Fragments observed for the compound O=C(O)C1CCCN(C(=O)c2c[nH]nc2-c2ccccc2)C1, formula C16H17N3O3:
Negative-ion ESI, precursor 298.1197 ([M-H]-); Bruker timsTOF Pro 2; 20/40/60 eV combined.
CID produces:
298.1190 100 (C16H16N3O3-) | 254.1296 64 (C15H16N3O-) | 143.0611 61 (C9H7N2-) | 128.0713 49 (C6H10NO2-) | 280.1096 8 (C16H14N3O2-) | 115.0538 5
116.0587 4
